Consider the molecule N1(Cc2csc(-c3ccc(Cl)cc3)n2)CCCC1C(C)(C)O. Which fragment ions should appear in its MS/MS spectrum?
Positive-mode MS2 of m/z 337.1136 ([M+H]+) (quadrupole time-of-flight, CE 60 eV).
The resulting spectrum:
70.996,39 84.081,2 96.082,27 97.089,4 110.097,12 111.001,8 112.113,5 138.011,100 145.012,2 146.020,4 180.987,9 207.999,26
Collision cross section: 180.5
